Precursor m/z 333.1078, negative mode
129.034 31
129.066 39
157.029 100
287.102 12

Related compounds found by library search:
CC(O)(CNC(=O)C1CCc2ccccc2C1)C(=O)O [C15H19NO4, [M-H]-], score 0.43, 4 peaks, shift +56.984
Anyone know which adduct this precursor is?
[M+HCOO]-
Formulas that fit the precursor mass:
C9H17N6O3P (-1.3 ppm), C13H18F2N2OS (-4.1 ppm), C15H16N2O4 (-4.9 ppm); 36 CHNOPSFCl formulas within 10 ppm
State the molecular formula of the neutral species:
C15H16N2O4
Loss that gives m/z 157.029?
C6H12N2O4
Deduced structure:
NC(=O)C1COCCN1C(=O)Cc1coc2ccccc12
Instrument:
Bruker timsTOF Pro 2
Collision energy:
40 eV
CCS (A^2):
172.9
